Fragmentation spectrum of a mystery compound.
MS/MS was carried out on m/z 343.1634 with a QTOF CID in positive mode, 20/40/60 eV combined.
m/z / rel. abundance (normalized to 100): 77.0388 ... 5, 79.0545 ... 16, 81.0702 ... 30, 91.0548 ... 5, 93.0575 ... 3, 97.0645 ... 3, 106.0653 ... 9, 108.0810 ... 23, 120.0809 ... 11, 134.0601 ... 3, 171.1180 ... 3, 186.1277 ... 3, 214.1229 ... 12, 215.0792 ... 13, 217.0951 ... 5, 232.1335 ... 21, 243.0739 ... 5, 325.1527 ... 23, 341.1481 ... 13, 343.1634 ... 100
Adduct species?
[M+H]+
Can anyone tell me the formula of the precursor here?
C17H22F3N2O2+
What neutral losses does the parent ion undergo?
H2O (water) to 325.1527
Which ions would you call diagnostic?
77.0388 = phenyl
Empirical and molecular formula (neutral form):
C17H21F3N2O2
Q: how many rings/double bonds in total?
7
Translate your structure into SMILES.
O=C(Nc1cccc2c1CN(CC(F)(F)F)C2)C1CCC(O)CC1
